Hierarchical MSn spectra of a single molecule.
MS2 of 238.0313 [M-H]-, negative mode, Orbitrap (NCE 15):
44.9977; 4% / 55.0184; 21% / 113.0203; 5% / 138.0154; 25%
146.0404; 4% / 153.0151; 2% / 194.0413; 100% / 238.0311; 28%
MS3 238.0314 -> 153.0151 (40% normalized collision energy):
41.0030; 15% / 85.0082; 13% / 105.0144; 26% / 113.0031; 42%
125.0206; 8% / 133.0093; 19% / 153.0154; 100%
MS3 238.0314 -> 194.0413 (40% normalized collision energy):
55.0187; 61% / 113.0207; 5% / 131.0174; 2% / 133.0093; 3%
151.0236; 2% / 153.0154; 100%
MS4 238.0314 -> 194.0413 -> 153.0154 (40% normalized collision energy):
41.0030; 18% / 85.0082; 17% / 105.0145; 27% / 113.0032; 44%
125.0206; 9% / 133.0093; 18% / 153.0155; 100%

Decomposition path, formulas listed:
C11H6F2NO3- -(CO2)-> C10H6F2NO- -(C2H3N)-> C8H3F2O-
1. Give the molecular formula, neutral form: C11H7F2NO3
2. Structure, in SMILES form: O=C(O)Cc1coc(-c2ccc(F)c(F)c2)n1
3. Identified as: 2-[2-(3,4-difluorophenyl)-1,3-oxazol-4-yl]acetic acid
